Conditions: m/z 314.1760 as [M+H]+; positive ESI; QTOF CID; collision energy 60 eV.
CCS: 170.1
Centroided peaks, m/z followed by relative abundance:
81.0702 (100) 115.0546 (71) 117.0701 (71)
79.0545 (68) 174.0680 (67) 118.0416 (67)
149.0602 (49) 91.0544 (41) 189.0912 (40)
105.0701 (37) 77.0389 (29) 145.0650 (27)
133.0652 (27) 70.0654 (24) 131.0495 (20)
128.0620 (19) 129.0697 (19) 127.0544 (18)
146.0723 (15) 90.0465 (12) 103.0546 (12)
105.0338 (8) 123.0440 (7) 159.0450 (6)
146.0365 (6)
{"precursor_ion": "C19H24NO3+", "fragments": "174.0680 C11H10O2+, 117.0701 C9H9+, 115.0546 C9H7+, 81.0702 C6H9+, 79.0545 C6H7+", "formula": "C19H23NO3", "rdbe": "9", "smiles": "O=C(C1CC=CCC1)N1CCCC1c1cccc2c1OCCO2"}
